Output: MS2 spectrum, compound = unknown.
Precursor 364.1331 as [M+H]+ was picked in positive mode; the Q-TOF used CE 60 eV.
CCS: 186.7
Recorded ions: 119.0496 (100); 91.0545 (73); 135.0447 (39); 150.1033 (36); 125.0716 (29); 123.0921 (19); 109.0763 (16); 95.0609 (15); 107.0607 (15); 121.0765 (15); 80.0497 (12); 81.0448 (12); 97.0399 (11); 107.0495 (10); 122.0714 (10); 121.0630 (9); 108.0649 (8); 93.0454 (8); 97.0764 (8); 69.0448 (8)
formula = C17H21N3O4S
smiles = CCn1cc(C2CN(S(=O)(=O)c3ccc4c(c3)CCO4)CCO2)cn1
